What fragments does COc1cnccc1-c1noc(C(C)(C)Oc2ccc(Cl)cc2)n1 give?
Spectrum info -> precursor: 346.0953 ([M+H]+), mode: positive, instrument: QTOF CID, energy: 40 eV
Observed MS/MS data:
108.045 23 C6H6NO+
121.040 63
135.056 999
150.067 47 C7H8N3O+
151.050 22
204.077 107 C10H10N3O2+
218.093 208 C11H12N3O2+
219.100 161
